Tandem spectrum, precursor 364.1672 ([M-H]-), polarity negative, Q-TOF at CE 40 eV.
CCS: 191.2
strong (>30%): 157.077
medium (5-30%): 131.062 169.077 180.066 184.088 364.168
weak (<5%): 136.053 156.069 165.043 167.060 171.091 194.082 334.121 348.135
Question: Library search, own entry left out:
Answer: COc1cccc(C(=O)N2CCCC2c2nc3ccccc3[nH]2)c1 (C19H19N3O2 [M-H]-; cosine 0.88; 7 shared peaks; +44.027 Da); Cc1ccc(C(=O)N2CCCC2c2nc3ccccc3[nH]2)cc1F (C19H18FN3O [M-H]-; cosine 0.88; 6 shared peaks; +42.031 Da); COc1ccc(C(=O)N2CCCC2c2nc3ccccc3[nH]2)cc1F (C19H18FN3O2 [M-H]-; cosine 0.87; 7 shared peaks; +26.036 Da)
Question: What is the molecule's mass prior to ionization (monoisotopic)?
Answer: 365.1739
Question: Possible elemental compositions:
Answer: C13H25ClFN7O2 (+0.7 ppm), C21H23N3O3 (+1.5 ppm), C12H26F3N3O6 (-7.9 ppm), C13H24FN5O6 (+9.4 ppm); 56 CHNOPSFCl formulas within 10 ppm
Question: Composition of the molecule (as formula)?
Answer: C21H23N3O3
Question: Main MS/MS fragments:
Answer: 334.121 C19H16N3O3-; 184.088 C11H10N3-; 180.066 C9H10NO3-; 169.077 C11H9N2-; 157.077 C10H9N2-; 156.069 C10H8N2-; 131.062 C8H7N2-
Question: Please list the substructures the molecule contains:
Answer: amide, methoxy, benzene ring, pyrrolidine, imidazole
Question: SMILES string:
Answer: COc1cc(C(=O)N2CCCC2c2nc3ccccc3[nH]2)cc(OC)c1C
